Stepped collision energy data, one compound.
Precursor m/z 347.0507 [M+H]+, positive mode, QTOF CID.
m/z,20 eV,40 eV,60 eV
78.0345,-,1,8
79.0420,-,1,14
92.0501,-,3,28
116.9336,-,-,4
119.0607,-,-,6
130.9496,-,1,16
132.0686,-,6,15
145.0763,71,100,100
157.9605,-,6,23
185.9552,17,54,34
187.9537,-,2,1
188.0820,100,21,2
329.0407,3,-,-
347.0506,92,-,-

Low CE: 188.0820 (C10H10N3O+) most intense. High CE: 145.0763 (C9H9N2+) most intense.
Fragments: 188.0820 C10H10N3O+, 185.9552 C6H5BrNO+, 157.9605 C5H5BrN+, 145.0763 C9H9N2+, 132.0686 C8H8N2+, 92.0501 C6H6N+, 79.0420 C5H5N+
Formula: C15H15BrN4O
Smiles: Cn1cc(Br)cc1C(=O)NCCc1nc2ccccc2[nH]1
